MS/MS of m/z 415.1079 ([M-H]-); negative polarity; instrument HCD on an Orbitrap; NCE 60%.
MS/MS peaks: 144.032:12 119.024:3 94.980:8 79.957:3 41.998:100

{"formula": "C19H20N4O5S", "groups": "amide, methoxy, sulfonamide, benzene ring", "name": "5-[4-(DIMETHYLSULFAMOYL)PHENYL]-N-[(2-METHOXYPHENYL)METHYL]-1,3,4-OXADIAZOLE-2-CARBOXAMIDE", "smiles": "COc1ccccc1CNC(=O)c1nnc(-c2ccc(S(=O)(=O)N(C)C)cc2)o1"}
